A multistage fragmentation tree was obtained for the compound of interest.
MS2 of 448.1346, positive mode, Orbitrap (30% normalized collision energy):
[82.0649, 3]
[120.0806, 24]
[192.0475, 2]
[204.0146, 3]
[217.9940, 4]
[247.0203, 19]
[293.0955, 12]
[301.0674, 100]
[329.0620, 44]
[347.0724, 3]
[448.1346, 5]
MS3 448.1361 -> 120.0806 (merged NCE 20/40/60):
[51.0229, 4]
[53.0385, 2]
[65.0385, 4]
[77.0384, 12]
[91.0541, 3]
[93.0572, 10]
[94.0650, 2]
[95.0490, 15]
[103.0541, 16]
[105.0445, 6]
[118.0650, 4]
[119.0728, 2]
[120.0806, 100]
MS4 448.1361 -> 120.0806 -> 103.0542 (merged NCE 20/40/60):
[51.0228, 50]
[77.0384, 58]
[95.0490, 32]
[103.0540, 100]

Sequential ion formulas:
C21H26N3O4S2+ -(C13H16N2O4S2)-> C8H10N+ -(H3N)-> C8H7+
Adduct: [M+H]+
Formula: C21H25N3O4S2
Name: 5-{[4-(2,3-DIHYDRO-1H-INDOLE-1-CARBONYL)PIPERIDIN-1-YL]SULFONYL}-N,N-DIMETHYLTHIOPHENE-3-CARBOXAMIDE
Smiles: CN(C)C(=O)c1csc(S(=O)(=O)N2CCC(C(=O)N3CCc4ccccc43)CC2)c1
